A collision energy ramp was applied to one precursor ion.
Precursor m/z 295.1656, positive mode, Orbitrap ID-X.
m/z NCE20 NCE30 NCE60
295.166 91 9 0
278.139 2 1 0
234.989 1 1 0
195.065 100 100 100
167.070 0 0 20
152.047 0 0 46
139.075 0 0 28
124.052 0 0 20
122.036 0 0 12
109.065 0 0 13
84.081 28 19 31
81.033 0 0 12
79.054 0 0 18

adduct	[M+H]+
formula	C15H22N2O4
smiles	COc1cc(C(=O)NC2CCCNC2)cc(OC)c1OC
name	troxipide
